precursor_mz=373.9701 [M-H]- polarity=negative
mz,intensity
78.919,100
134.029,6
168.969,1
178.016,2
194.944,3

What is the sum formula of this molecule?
C13H14BrNO5S
Elucidated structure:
O=C(O)C1CS(=O)(=O)CCN1C(=O)Cc1ccc(Br)cc1
Instrument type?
Bruker timsTOF Pro 2
CE:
60 eV
Collision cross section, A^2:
174.2
